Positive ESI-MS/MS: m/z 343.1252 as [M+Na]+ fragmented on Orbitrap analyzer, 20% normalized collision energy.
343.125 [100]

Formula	C17H21FN2OS
Precursor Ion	C17H21FN2NaOS+
